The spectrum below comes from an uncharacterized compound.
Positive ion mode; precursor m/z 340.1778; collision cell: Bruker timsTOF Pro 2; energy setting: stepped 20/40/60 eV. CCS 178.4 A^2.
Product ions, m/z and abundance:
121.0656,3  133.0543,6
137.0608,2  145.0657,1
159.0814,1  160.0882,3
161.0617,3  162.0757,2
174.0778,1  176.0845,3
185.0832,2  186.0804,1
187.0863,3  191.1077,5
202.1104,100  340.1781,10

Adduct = [M+H]+
Neutral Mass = 339.1695
Precursor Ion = C18H22N5O2+
Fragments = 202.1104 C10H12N5+; 191.1077 C12H15O2+; 161.0617 C10H9O2+; 133.0543 C8H7NO+
Formula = C18H21N5O2
Rdbe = 11
Groups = methoxy; aniline nitrogen; benzene ring; pyrrolidine; pyrazole; pyrimidine
Smiles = COc1ccc(C2CCCN2c2ncnc3c2cnn3C)c(OC)c1
